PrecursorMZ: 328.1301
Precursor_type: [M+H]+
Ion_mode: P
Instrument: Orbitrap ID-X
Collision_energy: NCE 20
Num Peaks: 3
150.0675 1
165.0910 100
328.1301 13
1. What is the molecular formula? C17H17N3O4
2. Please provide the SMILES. COc1ccc(CCn2c(=O)[nH]c3cccnc3c2=O)cc1OC
